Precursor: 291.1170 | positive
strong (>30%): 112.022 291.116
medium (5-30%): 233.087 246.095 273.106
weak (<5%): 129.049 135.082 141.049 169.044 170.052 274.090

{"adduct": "[M+H]+", "formula": "C15H18N2O2S", "precursor_ion": "C15H19N2O2S+", "fragments": "273.106 C15H17N2OS+, 141.049 C6H9N2S+, 112.022 C5H6NS+", "smiles": "Cc1nc(CNC(=O)COc2ccc(C)c(C)c2)cs1", "instrument": "Bruker timsTOF Pro 2", "collision_energy": "20 eV", "ccs": "174.8"}
